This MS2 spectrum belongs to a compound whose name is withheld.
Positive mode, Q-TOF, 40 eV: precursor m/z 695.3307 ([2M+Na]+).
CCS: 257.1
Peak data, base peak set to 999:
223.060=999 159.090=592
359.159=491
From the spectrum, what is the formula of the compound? C18H20N6O
Proposed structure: CC(c1ccccn1)N(C)C(=O)Nc1ccn(Cc2ccccn2)n1
